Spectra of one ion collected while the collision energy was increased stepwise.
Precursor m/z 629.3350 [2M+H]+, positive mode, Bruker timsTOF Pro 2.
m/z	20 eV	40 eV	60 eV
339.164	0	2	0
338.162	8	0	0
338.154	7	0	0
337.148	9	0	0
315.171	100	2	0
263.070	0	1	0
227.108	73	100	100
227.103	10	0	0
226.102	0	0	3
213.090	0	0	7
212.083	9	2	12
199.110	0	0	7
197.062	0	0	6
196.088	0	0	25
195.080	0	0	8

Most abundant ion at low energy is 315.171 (C18H23N2O3+); at high energy it is 227.108 (C15H15O2+).
Fragments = 315.171 C18H23N2O3+, 227.108 C15H15O2+
Formula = C18H22N2O3
Smiles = c1(C(NC(=O)CNC)c2cccc(OC)c2)cccc(OC)c1
